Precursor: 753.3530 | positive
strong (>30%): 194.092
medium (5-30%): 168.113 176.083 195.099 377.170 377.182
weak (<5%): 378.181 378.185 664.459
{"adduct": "[2M+H]+", "formula": "C16H23F3N4O3", "groups": "urea; pyrazole; trifluoromethyl", "smiles": "Cn1nc(C2CCCO2)cc1NC(=O)NC(CC1CCCO1)C(F)(F)F", "instrument": "Bruker timsTOF Pro 2", "collision_energy": "60 eV", "ccs": "258.3"}
